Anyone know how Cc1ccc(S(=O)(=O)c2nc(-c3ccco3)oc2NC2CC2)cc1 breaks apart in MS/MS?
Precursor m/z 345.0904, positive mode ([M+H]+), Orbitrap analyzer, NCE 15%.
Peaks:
```text
68.0494 [35]
69.0572 [22]
95.0126 [109]
123.0261 [70]
134.0235 [21] C7H4NO2+
139.0210 [999] C7H7OS+
161.0344 [51] C8H5N2O2+
162.0786 [23] C9H10N2O+
189.0657 [305] C10H9N2O2+
190.0734 [405] C10H10N2O2+
196.0755 [51]
345.0895 [234] C17H17N2O4S+
```
